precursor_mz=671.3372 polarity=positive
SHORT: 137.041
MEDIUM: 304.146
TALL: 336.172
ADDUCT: [2M+H]+
FORMULA: C17H22FN3O3
PRECURSOR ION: C34H45F2N6O6+
FRAGMENTS: 336.172 C17H23FN3O3+; 304.146 C16H19FN3O2+
SMILES: COCCN1C(=O)NC2CN(C(=O)c3cc(C)ccc3F)CCC21
INSTRUMENT: Bruker timsTOF Pro 2
COLLISION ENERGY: 40 eV
CCS: 250.4
